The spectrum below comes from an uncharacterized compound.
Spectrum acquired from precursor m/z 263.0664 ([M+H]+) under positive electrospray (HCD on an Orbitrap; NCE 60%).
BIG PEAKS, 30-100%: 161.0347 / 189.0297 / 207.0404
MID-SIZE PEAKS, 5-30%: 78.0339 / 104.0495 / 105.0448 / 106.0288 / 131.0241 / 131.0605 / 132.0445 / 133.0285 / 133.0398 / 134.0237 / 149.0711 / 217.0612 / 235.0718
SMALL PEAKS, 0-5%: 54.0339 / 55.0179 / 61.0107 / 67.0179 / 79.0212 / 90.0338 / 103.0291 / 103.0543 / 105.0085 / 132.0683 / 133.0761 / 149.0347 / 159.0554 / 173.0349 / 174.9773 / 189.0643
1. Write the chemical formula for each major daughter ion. 207.0404 C9H7N2O4+; 189.0297 C9H5N2O3+; 161.0347 C8H5N2O2+
2. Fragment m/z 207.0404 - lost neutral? C3H4O
3. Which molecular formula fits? C12H10N2O5
4. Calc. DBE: 9
5. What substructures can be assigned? carboxylic acid; benzene ring
6. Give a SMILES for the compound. CCn1nc(C(=O)O)c(=O)c2cc3c(cc21)OCO3
7. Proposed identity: cinoxacin
